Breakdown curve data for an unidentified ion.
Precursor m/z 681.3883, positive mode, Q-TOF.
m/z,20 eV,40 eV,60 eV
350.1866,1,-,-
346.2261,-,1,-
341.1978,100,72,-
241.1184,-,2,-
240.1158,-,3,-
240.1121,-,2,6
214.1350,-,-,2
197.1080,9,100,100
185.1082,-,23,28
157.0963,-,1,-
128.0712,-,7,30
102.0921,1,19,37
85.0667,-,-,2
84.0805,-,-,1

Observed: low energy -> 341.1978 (C19H25N4O2+) base peak; high energy -> 197.1080 (C13H13N2+) base peak.
Q: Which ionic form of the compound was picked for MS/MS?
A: [2M+H]+
Q: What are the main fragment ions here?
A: 341.1978 C19H25N4O2+; 197.1080 C13H13N2+; 185.1082 C12H13N2+; 128.0712 C6H10NO2+; 102.0921 C5H12NO+
Q: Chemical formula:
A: C19H24N4O2
Q: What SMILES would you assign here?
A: O=C(NCc1ccc(-n2ccc(C3CC3)n2)cc1)N1CCCC1CO
